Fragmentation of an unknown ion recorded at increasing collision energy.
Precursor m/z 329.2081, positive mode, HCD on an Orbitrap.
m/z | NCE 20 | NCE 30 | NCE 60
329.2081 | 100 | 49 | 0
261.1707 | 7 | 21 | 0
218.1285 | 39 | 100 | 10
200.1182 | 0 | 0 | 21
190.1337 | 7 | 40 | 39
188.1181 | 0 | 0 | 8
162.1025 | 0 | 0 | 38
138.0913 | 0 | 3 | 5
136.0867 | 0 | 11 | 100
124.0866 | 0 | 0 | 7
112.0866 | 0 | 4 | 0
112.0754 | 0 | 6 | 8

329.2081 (C17H25N6O+) is most intense at low collision energy but is overtaken by 136.0867 (C7H10N3+) at high collision energy.
Question: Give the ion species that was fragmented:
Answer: [M+H]+
Question: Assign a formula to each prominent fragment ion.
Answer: 261.1707 C14H21N4O+, 218.1285 C12H16N3O+, 200.1182 C12H14N3+, 190.1337 C11H16N3+, 162.1025 C9H12N3+, 136.0867 C7H10N3+
Question: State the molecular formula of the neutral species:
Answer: C17H24N6O
Question: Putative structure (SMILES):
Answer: Cc1cc(C)nc(N2CCC(C(=O)NCCn3cccn3)CC2)n1
